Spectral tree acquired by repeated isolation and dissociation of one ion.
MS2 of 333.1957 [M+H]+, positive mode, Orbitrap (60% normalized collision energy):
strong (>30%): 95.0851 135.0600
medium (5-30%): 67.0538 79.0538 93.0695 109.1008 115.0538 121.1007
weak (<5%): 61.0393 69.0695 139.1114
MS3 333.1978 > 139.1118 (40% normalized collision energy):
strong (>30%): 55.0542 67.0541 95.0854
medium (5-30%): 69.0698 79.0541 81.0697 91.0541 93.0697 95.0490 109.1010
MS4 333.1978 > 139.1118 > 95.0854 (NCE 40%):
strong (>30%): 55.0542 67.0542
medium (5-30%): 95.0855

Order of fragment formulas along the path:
C19H26FN2O2+ -(C10H11FN2O)-> C9H15O+ -(C2H4O)-> C7H11+
- Based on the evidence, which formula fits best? C19H25FN2O2
- Give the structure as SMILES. O=C(NC1CCc2c(F)cccc21)NC1CCCC12CCOCC2
